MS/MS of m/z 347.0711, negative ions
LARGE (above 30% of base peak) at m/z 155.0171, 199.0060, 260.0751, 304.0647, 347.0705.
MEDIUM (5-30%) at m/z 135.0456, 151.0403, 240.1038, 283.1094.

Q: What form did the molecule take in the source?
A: [M-H]-
Q: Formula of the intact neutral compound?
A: C16H16N2O5S
Q: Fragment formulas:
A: 304.0647 C15H14NO4S-, 260.0751 C14H14NO2S-, 199.0060 C8H7O4S-, 155.0171 C7H7O2S-, 135.0456 C8H7O2-
Q: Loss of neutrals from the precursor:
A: CHNO (isocyanic acid) to 304.0647
Q: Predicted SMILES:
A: Cc1cc(C(=O)O)ccc1S(=O)(=O)NC(C(N)=O)c1ccccc1
Q: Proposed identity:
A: 4-{[carbamoyl(phenyl)methyl]sulfamoyl}-3-methylbenzoic acid
Q: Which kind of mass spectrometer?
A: Bruker timsTOF Pro 2
Q: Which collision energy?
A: 20 eV
Q: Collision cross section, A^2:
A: 190.3
